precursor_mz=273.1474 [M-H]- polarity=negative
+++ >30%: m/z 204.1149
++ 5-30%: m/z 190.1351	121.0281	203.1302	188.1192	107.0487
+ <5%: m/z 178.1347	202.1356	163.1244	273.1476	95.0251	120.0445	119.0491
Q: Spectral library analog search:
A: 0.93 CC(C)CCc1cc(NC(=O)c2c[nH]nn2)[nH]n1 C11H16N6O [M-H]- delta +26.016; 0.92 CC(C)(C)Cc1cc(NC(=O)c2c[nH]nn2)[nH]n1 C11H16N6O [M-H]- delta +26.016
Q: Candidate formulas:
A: C13H18N6O (+1.7 ppm), C18H20F2 (+5.0 ppm), C8H18F4N6 (+6.5 ppm), C7H20F2N6O3 (-6.6 ppm); 14 CHNOPSFCl formulas within 10 ppm
Q: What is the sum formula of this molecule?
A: C13H18N6O
Q: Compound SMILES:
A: O=C(Nc1cc(CC2CCCCC2)n[nH]1)c1c[nH]nn1
Q: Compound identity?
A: N-[3-(cyclohexylmethyl)-1H-pyrazol-5-yl]-1H-1,2,3-triazole-4-carboxamide
Q: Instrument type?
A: Bruker timsTOF Pro 2
Q: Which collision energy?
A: 40 eV
Q: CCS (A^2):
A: 174.0
